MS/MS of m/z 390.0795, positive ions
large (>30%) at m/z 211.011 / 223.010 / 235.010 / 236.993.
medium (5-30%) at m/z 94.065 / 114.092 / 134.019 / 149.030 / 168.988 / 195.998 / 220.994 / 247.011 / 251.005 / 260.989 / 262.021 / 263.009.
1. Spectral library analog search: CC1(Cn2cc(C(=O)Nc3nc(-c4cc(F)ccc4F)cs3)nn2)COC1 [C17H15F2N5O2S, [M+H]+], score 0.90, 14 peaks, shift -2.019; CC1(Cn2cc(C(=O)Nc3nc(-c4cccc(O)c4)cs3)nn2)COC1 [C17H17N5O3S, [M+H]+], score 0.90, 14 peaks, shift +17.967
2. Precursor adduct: [M+H]+
3. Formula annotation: C17H16ClN5O2S
4. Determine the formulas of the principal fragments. 220.994 C10H6ClN2S+, 211.011 C9H8ClN2S+, 195.998 C9H7ClNS+
5. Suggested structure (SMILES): CC1(Cn2cc(C(=O)Nc3nc(-c4ccccc4Cl)cs3)nn2)COC1
6. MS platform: Bruker timsTOF Pro 2
7. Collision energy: 40 eV
8. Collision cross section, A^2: 196.5
